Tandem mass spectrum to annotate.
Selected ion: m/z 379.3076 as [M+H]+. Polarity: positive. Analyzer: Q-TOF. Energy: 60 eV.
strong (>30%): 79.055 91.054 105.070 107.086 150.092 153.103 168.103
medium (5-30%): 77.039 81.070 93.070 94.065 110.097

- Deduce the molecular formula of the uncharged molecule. C21H38N4O2
- Can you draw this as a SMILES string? C1CC2CC(CO)C1N(C(=O)NCC1(N3CCCCC3)CCN(C)CC1)C2
